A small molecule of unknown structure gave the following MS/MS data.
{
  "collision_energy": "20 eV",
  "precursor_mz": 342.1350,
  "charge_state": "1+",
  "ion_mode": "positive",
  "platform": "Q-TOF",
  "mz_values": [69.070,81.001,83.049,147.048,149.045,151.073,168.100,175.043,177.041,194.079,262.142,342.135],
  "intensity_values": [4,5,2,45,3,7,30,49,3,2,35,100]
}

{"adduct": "[M+H]+", "neutral_mass": "341.1272", "precursor_ion": "C14H23F3NO3S+", "fragments": "262.142 C13H19F3NO+, 175.043 C7H11O3S+, 168.100 C7H13F3N+, 151.073 C7H10F3+, 147.048 C6H11O2S+", "formula": "C14H22F3NO3S", "rdbe": "3", "groups": "amide, sulfone, trifluoromethyl", "smiles": "CS(=O)(=O)CC1(CC(=O)NC2CCCCC2C(F)(F)F)CC1"}
